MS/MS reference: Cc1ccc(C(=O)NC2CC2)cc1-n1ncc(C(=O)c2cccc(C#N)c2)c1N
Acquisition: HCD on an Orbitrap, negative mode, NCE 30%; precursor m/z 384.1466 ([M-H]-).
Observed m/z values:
65.0141	116	C3HN2-
193.0513	369	C11H5N4-
194.0356	332	C11H4N3O-
211.0624	117	C11H7N4O-
256.0877	175	C17H10N3-
281.0819	201	C18H9N4-
283.0971	179	C18H11N4-
339.1237	521	C21H15N4O-
350.1030	347	C21H12N5O-
351.1100	118	C21H13N5O-
366.1344	999	C22H16N5O-
384.1449	422	C22H18N5O2-
